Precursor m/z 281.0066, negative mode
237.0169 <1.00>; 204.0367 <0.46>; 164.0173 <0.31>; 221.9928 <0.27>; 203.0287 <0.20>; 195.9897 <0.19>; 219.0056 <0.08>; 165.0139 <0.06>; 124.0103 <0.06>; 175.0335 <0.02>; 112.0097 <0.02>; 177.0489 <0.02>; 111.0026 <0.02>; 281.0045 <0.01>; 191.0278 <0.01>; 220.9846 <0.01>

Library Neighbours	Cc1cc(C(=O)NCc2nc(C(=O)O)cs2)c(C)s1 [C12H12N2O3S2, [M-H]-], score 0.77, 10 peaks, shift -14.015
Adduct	[M-H]-
Candidate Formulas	C10H10Cl2F2N2O (+0.2 ppm), C11H10N2O3S2 (+2.1 ppm), C9H7N4O5P (-5.4 ppm); 60 CHNOPSFCl formulas within 10 ppm
Formula	C11H10N2O3S2
Neutral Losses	CO2 (carbon dioxide) to 237.0169
Smiles	Cc1cscc1C(=O)NCc1nc(C(=O)O)cs1
Instrument	Bruker timsTOF Pro 2
Collision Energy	20 eV
Ccs	167.4
